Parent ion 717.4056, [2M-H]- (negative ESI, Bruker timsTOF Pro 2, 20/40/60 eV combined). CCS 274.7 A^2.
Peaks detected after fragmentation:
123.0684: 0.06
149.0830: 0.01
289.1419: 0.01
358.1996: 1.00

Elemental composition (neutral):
C17H25N7O2
Inferred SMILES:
c1(C(=O)N2CCN(c3nc(C)n[nH]3)CC2)c2c(nn1C)C(C)OC(C)C2
